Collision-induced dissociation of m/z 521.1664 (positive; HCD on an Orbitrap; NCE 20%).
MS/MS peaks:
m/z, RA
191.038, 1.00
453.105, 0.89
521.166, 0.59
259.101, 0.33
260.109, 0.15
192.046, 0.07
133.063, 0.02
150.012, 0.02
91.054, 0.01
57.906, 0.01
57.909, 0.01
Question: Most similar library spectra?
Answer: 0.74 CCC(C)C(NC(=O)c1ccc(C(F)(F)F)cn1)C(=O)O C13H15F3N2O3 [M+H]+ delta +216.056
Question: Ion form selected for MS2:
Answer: [M+H]+
Question: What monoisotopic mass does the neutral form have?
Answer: 520.1603
Question: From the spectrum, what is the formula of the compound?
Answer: C27H28N4O3S2
Question: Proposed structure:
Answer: Cc1cc(OCc2nnc(SC3CCCC3)n2-c2cccnc2)ccc1-c1ccc(S(C)(=O)=O)cc1
